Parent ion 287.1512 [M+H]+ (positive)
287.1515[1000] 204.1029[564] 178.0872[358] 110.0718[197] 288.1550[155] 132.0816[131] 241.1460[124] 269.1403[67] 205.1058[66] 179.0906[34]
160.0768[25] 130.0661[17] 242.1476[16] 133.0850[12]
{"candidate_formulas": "C7H20ClFN8O (+2.3 ppm), C14H23ClN2O2 (-3.1 ppm), C15H18N4O2 (+3.3 ppm), C12H22N4O2S (-8.5 ppm); 22 CHNOPSFCl formulas within 10 ppm", "formula": "C15H18N4O2", "precursor_ion": "C15H19N4O2+", "neutral_losses": "CH2O2 (formic acid (or H2O + CO)) to 241.1460", "smiles": "Cc1n[nH]c(C(C)N2Cc3ccccc3C(C(=O)O)C2)n1", "instrument": "Bruker timsTOF Pro 2", "collision_energy": "20 eV", "ccs": "164.8"}
